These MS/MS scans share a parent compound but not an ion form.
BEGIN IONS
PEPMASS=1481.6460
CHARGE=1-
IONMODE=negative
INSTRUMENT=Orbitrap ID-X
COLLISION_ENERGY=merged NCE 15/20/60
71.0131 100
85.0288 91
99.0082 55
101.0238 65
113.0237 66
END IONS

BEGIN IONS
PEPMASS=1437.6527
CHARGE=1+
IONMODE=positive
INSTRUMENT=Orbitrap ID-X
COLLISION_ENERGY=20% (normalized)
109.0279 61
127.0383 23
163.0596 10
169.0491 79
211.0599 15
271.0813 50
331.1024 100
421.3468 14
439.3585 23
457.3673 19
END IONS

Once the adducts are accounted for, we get 1436.6478 from 1481.6460 as [M+HCOO]-, 1436.6454 from 1437.6527 as [M+H]+.
Formula: C67H104O33
Fragments: from the [M+H]+ precursor, 331.1024 C14H19O9+; 271.0813 C12H15O7+; 169.0491 C8H9O4+; 127.0383 C6H7O3+; 109.0279 C6H5O2+
Np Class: Terpenoids > Triterpenoids
Name: soyasaponin Ab
Smiles: CC(=O)OCC1OC(OC2C(O)COC(OC3C(O)C(C)(C)CC4C5=CCC6C7(C)CCC(OC8OC(C(=O)O)C(O)C(O)C8OC8OC(CO)C(O)C(O)C8OC8OC(CO)C(O)C(O)C8O)C(C)(CO)C7CCC6(C)C5(C)CCC43C)C2O)C(OC(C)=O)C(OC(C)=O)C1OC(C)=O
